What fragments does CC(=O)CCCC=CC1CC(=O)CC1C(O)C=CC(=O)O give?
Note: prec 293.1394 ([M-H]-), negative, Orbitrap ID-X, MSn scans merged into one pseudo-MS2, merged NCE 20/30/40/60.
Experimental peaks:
tall [over 30%]: 57.034 [C3H5O-], 101.024 [C4H5O3-], 121.066 [C8H9O-], 161.097 [C11H13O-], 193.123 [C12H17O2-], 231.138 [C15H19O2-] | medium [5 to 30%]: 95.050 [C6H7O-], 106.042 [C7H6O-], 293.138 [C16H21O5-] | short [up to 5%]: 41.003 [C2HO-], 80.027 [C5H4O-], 135.082 [C9H11O-]
